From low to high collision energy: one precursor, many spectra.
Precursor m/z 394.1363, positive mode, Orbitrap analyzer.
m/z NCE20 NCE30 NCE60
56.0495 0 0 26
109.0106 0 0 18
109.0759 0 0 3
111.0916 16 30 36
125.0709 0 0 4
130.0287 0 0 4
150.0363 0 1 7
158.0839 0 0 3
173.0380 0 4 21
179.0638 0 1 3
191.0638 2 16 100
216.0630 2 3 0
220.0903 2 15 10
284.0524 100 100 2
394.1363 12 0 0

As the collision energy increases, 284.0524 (C11H14N3O2S2+) gives way to 191.0638 (C10H11N2S+) as the dominant ion.
1. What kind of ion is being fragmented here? [M+H]+
2. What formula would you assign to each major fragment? 284.0524 C11H14N3O2S2+, 220.0903 C11H14N3S+, 191.0638 C10H11N2S+, 173.0380 C6H9N2O2S+, 111.0916 C6H11N2+
3. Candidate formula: C17H23N5O2S2
4. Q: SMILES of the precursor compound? Cc1nn(CCNS(=O)(=O)c2c(C)nn(C)c2C)c(C)c1-c1ccsc1
